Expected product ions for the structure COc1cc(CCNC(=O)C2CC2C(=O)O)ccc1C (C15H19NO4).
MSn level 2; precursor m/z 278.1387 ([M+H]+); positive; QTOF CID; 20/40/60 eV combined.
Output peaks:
77.039;0.029 91.055;0.260 103.055;0.040 104.063;0.037 113.024;0.087 115.055;0.090 117.071;0.130 119.050;0.042 119.086;0.180 134.074;0.120 149.097;1.000 166.124;0.073 232.134;0.092 260.129;0.240 278.139;0.028
CCS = 166.2
